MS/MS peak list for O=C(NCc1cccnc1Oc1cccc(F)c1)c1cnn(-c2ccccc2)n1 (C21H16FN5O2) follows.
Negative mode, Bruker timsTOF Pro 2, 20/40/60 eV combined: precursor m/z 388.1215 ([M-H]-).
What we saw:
major: 117.0456 [C7H5N2-], 92.0511 [C6H6N-], 111.0251 [C6H4FO-], 144.0572 [C8H6N3-] | moderate: 388.1207 [C21H15FN5O2-], 243.0571 [C13H8FN2O2-] | minor: 281.0928
